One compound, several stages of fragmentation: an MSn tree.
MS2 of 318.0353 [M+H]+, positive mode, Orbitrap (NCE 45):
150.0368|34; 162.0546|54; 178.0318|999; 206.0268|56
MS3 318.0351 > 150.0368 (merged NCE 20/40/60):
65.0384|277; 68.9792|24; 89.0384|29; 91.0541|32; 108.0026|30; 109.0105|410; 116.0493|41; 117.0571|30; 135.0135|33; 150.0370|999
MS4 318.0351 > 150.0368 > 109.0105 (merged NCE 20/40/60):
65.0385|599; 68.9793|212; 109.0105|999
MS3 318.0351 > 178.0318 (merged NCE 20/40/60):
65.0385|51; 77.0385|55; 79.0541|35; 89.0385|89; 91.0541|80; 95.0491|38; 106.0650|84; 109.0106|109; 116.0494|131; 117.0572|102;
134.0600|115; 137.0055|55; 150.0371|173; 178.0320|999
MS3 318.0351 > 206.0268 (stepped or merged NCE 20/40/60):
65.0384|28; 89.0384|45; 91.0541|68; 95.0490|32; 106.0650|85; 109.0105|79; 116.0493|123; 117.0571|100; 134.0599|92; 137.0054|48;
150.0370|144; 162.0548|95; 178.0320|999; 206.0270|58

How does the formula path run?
C16H13ClNO2S+ -(C8H5ClO2)-> C8H8NS+ -(C2H3N)-> C6H5S+
C16H13ClNO2S+ -(C7H5ClO)-> C9H8NOS+
C16H13ClNO2S+ -(C6H5Cl)-> C10H8NO2S+
- Best-fit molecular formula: C16H12ClNO2S
- Structure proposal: Cn1c(=O)c(Sc2ccc(Cl)cc2)c(O)c2ccccc21
